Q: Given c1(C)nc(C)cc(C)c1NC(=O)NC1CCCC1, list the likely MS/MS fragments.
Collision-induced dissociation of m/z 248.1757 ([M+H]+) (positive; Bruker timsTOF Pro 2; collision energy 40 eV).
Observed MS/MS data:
strong (>30%): 163.0871 [C9H11N2O+]
medium (5-30%): 137.1077 [C8H13N2+] 135.0920 [C8H11N2+]
weak (<5%): 110.0969 94.0657 [C6H8N+]
